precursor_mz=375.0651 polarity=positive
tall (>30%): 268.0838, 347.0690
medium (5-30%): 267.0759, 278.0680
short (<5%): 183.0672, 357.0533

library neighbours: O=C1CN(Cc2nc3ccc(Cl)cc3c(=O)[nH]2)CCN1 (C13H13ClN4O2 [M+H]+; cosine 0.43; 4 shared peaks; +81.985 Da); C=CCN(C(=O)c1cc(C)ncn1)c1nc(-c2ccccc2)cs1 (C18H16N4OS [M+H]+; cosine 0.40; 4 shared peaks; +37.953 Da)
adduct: [M+H]+
candidate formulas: C13H11ClN10S (+0.2 ppm), C14H16Cl2F4N2O (+0.6 ppm), C17H14N2O6S (+1.5 ppm), C16H16ClFO7 (+2.6 ppm), C18H7F5N4 (-3.4 ppm); 91 CHNOPSFCl formulas within 5 ppm
formula: C17H14N2O6S
smiles: c12cc(Oc3ccccc3)c(NS(C)(=O)=O)cc1occ(NC=O)c2=O
name: Iguratimod
instrument: Orbitrap ID-X
collision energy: NCE 30%
